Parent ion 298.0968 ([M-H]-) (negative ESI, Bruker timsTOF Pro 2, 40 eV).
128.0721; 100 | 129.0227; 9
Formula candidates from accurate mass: C13H18ClN3O3 (+1.4 ppm), C11H20ClF2N3S (+2.1 ppm), C11H22FNO3S2 (+5.2 ppm), C12H15F2N5S (+8.2 ppm); 33 CHNOPSFCl formulas within 10 ppm. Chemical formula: C13H18ClN3O3. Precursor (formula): C13H17ClN3O3-. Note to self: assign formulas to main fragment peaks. 129.0227 C5H6ClN2-, 128.0721 C6H10NO2-. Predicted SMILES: Cc1nn(CC(=O)NC2(C(=O)O)CCCC2)c(C)c1Cl.
